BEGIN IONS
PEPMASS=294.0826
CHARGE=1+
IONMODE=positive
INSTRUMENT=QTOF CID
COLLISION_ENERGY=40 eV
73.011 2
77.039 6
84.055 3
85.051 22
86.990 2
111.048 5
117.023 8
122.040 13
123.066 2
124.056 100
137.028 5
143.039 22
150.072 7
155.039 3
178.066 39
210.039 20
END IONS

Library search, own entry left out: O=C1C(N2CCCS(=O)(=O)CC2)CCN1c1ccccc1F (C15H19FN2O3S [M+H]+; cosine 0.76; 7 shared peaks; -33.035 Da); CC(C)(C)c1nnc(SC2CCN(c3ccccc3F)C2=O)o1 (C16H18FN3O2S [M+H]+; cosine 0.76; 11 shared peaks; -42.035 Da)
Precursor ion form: [M+H]+
Formula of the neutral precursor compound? C12H12FN5OS
Structure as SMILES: Nc1nnc(SC2CCN(c3ccccc3F)C2=O)[nH]1
